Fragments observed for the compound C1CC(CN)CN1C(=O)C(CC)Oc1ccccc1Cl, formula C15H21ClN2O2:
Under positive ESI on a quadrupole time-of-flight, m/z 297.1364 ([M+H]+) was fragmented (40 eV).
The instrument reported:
Abundant | 83.074 [C5H9N+]	84.082 [C5H10N+]	141.011 [C7H6ClO+]	155.119 [C8H15N2O+]
Less abundant | 82.067 [C5H8N+]	101.108 [C5H13N2+]	126.996 [C6H4ClO+]	127.087 [C6H11N2O+]	129.011 [C6H6ClO+]	138.092 [C8H12NO+]	169.042 [C9H10ClO+]
